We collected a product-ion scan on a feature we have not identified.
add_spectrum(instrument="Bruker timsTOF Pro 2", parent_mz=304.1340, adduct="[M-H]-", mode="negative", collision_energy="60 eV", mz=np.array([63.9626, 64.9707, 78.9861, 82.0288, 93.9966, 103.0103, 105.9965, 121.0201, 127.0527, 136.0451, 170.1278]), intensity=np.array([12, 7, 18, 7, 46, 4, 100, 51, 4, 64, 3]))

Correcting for [M-H]-, the parent compound comes out at 304.1340 + 1.0073 = 305.1413 Da.
The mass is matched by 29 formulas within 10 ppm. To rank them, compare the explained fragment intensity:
C12H23N3O4S +1.1 ppm, 99%
C11H21FN5O2P -1.4 ppm, 94%
C13H24NO5P +6.8 ppm, 86%
C11H21FN5O2P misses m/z 63.9626; C12H23N3O4S gets it as O2S-.
The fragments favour C12H23N3O4S (+1.1 ppm; RDBE 3).
Interpretation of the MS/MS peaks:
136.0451 C4H10NO2S-, loss of C8H12N2O2
121.0201 C3H7NO2S-, loss of C9H15N2O2
105.9965 C2H4NO2S-, loss of C10H18N2O2
93.9966 CH4NO2S-, loss of C11H18N2O2
78.9861 CH3O2S-, loss of C11H19N3O2
64.9707 HO2S-, loss of C12H21N3O2
63.9626 O2S-, loss of C12H22N3O2
Bond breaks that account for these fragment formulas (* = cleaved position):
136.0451 *N(C(C)C)S(C)(=O)=O
105.9965 *CN(*)S(C)(=O)=O
93.9966 *N(*)S(C)(=O)=O
78.9861 *S(C)(=O)=O
The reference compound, CC(C)N(CCCNC(=O)C1CCC(=O)N1)S(C)(=O)=O, has the formula C12H23N3O4S.
